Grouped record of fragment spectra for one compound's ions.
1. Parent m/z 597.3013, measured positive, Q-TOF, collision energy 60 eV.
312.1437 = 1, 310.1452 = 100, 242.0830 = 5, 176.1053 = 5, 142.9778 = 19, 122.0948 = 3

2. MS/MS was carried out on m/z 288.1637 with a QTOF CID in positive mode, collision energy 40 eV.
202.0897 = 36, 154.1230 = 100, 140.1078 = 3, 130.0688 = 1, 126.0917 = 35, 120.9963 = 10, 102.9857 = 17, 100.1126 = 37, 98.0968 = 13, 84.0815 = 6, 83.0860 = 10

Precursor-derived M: 287.1560 from 597.3013 as [2M+Na]+, 287.1564 from 288.1637 as [M+H]+.
Formula	C14H25NO3S
Fragments	from the [M+H]+ precursor, 202.0897 C9H16NO2S+, 154.1230 C9H16NO+, 126.0917 C7H12NO+, 102.9857 C3H3O2S+, 100.1126 C6H14N+
Smiles	CC1CCCN(C(=O)CCS(=O)(=O)C2CCCC2)C1
